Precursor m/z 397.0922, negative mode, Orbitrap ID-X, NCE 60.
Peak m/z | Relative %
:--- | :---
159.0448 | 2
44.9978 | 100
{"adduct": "[M+HCOO]-", "neutral_mass": "352.0947", "candidate_formulas": "C20H16O6 (-2.0 ppm), C10H20ClF3N4O2S (-2.2 ppm), C11H18F2N6OS2 (-3.3 ppm); 60 CHNOPSFCl formulas within 5 ppm", "formula": "C20H16O6", "fragments": "44.9978 CHO2-", "class": "Benzenoids / Naphthalenes", "smiles": "OC1C=CC(O)C23OC12C(O)C=CC31Oc2cccc3cccc(c23)O1"}
